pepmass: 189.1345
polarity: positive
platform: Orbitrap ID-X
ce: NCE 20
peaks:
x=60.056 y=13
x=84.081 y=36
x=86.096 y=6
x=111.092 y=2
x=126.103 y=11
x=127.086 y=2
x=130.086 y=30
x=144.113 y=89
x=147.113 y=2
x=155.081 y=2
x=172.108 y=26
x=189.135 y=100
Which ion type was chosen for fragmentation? [M+H]+. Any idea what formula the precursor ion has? C7H17N4O2+. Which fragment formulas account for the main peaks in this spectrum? 144.113 C6H14N3O+, 130.086 C6H12NO2+, 84.081 C5H10N+. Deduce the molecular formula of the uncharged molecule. C7H16N4O2. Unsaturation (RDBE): 2. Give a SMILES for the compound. NC(N)=NCCCCC(N)C(=O)O. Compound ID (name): L-Homoarginine.
